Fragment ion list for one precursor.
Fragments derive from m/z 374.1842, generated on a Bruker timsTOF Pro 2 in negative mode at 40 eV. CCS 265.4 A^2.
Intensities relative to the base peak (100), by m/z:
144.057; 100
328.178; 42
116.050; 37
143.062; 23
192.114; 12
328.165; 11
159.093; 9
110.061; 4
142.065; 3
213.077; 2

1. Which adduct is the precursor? [M+HCOO]-
2. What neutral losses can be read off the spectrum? CH2O2 (formic acid from the adduct) to 328.178
3. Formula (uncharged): C17H23N5O2
4. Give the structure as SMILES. CC(NC(=O)NCC1(C)CCCO1)c1ccc(-n2ccnn2)cc1
